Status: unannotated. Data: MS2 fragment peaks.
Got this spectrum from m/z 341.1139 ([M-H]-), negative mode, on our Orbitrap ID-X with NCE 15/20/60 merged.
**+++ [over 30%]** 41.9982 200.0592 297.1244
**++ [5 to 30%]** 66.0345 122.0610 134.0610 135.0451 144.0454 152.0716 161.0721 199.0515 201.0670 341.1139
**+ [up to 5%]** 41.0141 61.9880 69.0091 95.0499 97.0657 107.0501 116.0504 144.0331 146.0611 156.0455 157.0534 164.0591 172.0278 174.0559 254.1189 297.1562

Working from [M-H]-: M = 341.1139 + 1.0073 = 342.1212 Da.
35 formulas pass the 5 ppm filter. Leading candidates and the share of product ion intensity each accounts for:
C16H20F2N2O2S -0.5 ppm, 97%
C18H18N2O5 -1.2 ppm, 98%
C9H20FN6O5P -1.5 ppm, 90%
C11H18N8O3S -3.2 ppm, 98%
Fragment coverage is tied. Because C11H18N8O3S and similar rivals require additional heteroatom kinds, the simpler C18H18N2O5 is chosen (-1.2 ppm; RDBE 11).
What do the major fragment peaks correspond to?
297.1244 C17H17N2O3-, loss of carbon dioxide (CO2)
200.0592 C11H8N2O2-, loss of C7H9O3
199.0515 C11H7N2O2-, loss of C7H10O3
152.0716 C8H10NO2-, loss of C10H7NO3
144.0454 C9H6NO-, loss of C9H11NO4
122.0610 C7H8NO-, loss of C11H9NO4
41.9982 CNO-, loss of C17H17NO4; cyanate
Output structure O=C(NC(C(=O)O)c1ccc2c(c1)CCO2)c1noc2c1CCCC2, formula C18H18N2O5.
